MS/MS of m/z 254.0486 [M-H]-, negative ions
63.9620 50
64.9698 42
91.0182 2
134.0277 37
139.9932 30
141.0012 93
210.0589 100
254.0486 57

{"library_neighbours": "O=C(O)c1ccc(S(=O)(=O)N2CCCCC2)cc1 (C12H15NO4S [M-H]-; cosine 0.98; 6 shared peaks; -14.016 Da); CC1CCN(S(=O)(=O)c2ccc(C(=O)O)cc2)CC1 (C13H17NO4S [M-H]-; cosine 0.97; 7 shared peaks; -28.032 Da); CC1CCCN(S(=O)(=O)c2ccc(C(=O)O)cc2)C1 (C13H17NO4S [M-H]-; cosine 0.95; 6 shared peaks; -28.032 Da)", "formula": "C11H13NO4S", "precursor_ion": "C11H12NO4S-", "smiles": "O=C(O)c1ccc(S(=O)(=O)N2CCCC2)cc1", "instrument": "Orbitrap ID-X", "collision_energy": "stepped or merged NCE 20/30/60"}
